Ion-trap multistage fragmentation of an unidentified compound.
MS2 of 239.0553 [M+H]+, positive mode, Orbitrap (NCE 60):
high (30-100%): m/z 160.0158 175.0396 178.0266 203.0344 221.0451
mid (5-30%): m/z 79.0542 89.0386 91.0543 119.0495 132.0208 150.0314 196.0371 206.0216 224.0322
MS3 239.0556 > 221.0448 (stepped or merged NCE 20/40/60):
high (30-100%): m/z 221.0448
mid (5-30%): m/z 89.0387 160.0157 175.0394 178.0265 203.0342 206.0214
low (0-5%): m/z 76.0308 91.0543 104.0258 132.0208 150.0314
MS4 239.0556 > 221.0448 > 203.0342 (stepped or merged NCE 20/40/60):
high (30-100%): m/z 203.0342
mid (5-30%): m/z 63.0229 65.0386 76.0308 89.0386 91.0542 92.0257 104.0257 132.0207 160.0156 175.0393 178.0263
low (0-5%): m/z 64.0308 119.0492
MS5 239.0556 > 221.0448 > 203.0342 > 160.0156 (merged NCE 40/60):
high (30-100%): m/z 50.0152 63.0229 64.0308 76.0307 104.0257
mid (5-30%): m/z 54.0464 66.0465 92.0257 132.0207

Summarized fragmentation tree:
C11H11O6+ -(H2O)-> C11H9O5+ -(H2O)-> C11H7O4+ -(C2H3O)-> C9H4O3+
- Molecular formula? C11H10O6
- Classification: Benzene and substituted derivatives / Benzoic acids and derivatives
- Assigned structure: COc1cc2c(c(O)c1C(=O)O)C(=O)OCC2
